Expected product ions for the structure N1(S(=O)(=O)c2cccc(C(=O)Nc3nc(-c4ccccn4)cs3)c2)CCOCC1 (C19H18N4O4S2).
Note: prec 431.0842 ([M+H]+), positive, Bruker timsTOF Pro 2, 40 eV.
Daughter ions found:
105.034[0.46]
121.029[0.21]
168.996[0.92]
206.082[0.13]
254.049[1.00]
280.054[0.22]
281.060[0.14]
431.085[0.54]
Ion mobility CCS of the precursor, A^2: 200.6
